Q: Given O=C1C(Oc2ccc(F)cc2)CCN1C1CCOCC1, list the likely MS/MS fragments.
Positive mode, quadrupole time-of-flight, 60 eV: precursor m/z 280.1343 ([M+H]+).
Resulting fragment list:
mass = np.array([67.0543, 68.0489, 70.0651, 80.0494, 82.0643, 83.0731, 84.0445, 85.0647, 94.0654, 95.0291, 95.0732, 96.0442, 103.0542, 110.0609, 114.0916, 115.0541, 122.0603, 124.0762, 125.0414])
height = np.array([105, 123, 361, 53, 58, 42, 1000, 50, 223, 85, 42, 64, 41, 56, 172, 38, 46, 310, 45])
assignment = ["C5H7+", "C4H6N+", "C4H8N+", "C5H6N+", "C5H8N+", "C5H9N+", "C4H6NO+", "C5H9O+", "C6H8N+", "C6H4F+", "C6H9N+", "C5H6NO+", "C8H7+", "", "C6H12NO+", "C9H7+", "C7H8NO+", "C7H10NO+", "C7H6FO+"]
